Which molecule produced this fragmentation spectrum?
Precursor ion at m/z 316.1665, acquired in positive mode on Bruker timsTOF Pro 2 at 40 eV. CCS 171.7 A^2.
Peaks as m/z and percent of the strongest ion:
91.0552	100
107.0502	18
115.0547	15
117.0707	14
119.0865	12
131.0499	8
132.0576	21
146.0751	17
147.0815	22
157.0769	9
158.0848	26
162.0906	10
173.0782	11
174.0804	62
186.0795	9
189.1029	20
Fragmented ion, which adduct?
[M+H]+
Which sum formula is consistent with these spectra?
C17H21N3O3
Structure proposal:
COc1ccccc1C1(c2noc(C3OCCC3CN)n2)CC1
